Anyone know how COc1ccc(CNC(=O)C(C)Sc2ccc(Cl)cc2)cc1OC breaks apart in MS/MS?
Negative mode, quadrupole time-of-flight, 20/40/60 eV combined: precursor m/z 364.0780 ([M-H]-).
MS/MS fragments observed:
Intense	142.973 [C6H4ClS-]
Moderate	155.981 [C7H5ClS-], 330.091, 364.079 [C18H19ClNO3S-]
Faint	171.003 [C8H8ClS-]
CCS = 185.3
